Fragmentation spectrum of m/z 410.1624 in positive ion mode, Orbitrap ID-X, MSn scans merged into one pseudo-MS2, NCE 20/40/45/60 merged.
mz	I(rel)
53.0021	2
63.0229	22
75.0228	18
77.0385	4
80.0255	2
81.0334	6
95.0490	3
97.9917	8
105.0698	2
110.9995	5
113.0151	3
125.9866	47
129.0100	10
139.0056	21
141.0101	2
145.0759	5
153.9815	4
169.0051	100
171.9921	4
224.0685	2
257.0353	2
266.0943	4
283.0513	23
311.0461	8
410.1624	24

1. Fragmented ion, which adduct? [M+H]+
2. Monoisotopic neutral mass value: 409.1557
3. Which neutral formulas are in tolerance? C23H24ClN3O2 (-1.4 ppm), C15H30F3NO4S2 (-4.2 ppm), C12H27Cl2F2N7O2 (-4.9 ppm); 67 CHNOPSFCl formulas within 5 ppm
4. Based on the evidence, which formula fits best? C23H24ClN3O2
5. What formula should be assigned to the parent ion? C23H25ClN3O2+
6. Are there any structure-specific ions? 77.0385 = phenyl
7. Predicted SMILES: c1cn(CC2CCN(C(=O)c3cc(Cl)ccc3OC)CC2)c(-c2ccccc2)n1
